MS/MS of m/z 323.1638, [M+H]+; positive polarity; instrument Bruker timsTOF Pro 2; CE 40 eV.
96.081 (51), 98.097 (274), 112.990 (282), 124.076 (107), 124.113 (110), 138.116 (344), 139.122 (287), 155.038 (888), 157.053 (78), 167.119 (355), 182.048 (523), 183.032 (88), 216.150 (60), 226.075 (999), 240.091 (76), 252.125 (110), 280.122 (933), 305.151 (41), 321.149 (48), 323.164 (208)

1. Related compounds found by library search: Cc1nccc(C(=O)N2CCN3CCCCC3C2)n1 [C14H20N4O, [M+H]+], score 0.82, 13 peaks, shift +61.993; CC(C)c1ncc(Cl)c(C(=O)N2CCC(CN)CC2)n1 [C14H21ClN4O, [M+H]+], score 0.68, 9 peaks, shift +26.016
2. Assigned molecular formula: C16H23ClN4O
3. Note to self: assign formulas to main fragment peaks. 280.122 C14H19ClN3O+, 226.075 C10H13ClN3O+, 182.048 C8H9ClN3+, 167.119 C9H15N2O+, 155.038 C7H8ClN2+
4. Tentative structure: CC(C)c1ncc(Cl)c(C(=O)N2CCN3CCCCC3C2)n1
